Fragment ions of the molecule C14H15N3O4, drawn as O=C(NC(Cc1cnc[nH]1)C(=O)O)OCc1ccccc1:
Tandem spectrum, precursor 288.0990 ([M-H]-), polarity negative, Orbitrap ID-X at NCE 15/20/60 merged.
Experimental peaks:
+++ [30-100%]:
180.040
++ [5-30%]:
41.998 [CNO-] 93.045
